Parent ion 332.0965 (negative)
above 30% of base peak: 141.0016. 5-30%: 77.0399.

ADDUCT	[M-H]-
CANDIDATE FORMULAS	C17H19NO4S (+0.9 ppm), C19H21Cl2N (-4.0 ppm), C11H21F2NO6S (-6.0 ppm), C8H18F3N7S2 (+6.2 ppm); 65 CHNOPSFCl formulas within 10 ppm
FORMULA	C17H19NO4S
PRECURSOR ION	C17H18NO4S-
SMILES	COC(C)C(=O)Nc1ccccc1CS(=O)(=O)c1ccccc1
INSTRUMENT	Bruker timsTOF Pro 2
COLLISION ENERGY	20/40/60 eV combined
CCS	170.5
